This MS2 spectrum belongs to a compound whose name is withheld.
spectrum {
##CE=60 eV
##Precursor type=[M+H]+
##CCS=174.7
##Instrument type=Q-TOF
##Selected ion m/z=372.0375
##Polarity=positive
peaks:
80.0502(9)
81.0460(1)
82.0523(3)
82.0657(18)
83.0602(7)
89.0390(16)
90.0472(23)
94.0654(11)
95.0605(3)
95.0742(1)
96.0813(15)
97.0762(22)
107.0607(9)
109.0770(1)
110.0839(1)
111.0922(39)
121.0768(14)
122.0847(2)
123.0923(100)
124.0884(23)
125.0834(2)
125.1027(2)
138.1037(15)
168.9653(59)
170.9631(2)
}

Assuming [M+H]+, what neutral mass results? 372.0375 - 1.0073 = 371.0302 Da.
The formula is C14H18BrN3O2S (-0.2 ppm, RDBE 7).
Major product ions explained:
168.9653 C7H6Br+, loss of C7H13N3O2S
124.0884 C6H10N3+, loss of C8H9BrO2S
123.0923 C7H11N2+, loss of C7H8BrNO2S
111.0922 C6H11N2+, loss of C8H8BrNO2S
97.0762 C5H9N2+, loss of C9H10BrNO2S
90.0472 C7H6+, loss of C7H13BrN3O2S
89.0390 C7H5+, loss of C7H14BrN3O2S
Best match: Cc1nn(C)c(C)c1CNS(=O)(=O)c1cccc(Br)c1C [C14H18BrN3O2S]
